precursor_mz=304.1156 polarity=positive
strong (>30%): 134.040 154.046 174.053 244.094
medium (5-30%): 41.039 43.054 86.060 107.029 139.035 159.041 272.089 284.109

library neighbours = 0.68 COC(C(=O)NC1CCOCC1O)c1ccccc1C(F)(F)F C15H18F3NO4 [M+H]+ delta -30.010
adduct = [M+H]+
formula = C14H16F3NO3
fragments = 272.089 C13H13F3NO2+, 244.094 C12H13F3NO+, 174.053 C8H7F3N+
smiles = COC(C(=O)NC1CC(O)C1)c1ccccc1C(F)(F)F
instrument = Orbitrap ID-X, MSn scans merged into one pseudo-MS2
collision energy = merged NCE 20/30/40/60
